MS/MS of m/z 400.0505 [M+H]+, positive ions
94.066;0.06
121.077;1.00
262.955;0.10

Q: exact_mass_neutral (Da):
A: 399.0420
Q: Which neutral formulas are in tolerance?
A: C17H13ClF3N3OS (+3.1 ppm), C13H13ClF3N3O6 (-3.2 ppm), C12H14FNO13 (-4.2 ppm), C11H14N9O2PS2 (-4.3 ppm), C17H13N5O3S2 (-6.9 ppm); 210 CHNOPSFCl formulas within 10 ppm
Q: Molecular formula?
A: C17H13ClF3N3OS
Q: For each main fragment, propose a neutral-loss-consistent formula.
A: 262.955 C10H3ClF3OS+
Q: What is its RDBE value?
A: 11
Q: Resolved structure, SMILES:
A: O=C(NC1CCc2cn[nH]c2C1)c1sc2cc(C(F)(F)F)ccc2c1Cl
Q: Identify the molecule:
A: 3-chloro-N-(4,5,6,7-tetrahydro-1H-indazol-6-yl)-6-(trifluoromethyl)-1-benzothiophene-2-carboxamide
Q: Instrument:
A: Bruker timsTOF Pro 2
Q: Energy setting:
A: 40 eV
Q: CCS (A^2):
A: 196.2
